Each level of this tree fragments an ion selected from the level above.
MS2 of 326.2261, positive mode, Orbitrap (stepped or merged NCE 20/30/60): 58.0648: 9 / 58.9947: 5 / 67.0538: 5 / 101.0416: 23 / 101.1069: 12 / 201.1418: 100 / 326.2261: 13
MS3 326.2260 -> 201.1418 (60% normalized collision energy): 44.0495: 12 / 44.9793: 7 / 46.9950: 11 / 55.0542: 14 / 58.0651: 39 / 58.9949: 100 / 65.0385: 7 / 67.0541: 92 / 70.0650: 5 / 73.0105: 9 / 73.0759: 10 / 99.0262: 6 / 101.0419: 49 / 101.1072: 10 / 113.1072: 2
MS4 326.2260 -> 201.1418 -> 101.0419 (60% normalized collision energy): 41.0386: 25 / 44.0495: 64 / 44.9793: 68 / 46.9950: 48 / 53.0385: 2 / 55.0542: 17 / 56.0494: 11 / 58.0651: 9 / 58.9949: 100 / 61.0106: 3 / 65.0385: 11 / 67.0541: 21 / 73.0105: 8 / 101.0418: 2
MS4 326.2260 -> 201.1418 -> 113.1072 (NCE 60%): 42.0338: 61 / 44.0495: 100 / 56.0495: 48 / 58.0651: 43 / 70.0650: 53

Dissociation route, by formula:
C17H32N3OS+ -(C7H11NO)-> C10H21N2S+ -(C5H12N2)-> C5H9S+
C17H32N3OS+ -(C7H11NO)-> C10H21N2S+ -(C4H8S)-> C6H13N2+
1. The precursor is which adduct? [M+H]+
2. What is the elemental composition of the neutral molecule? C17H31N3OS
3. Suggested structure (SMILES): O=C(NC1CCCCC1)N1CCCN(C2CCSCC2)CC1
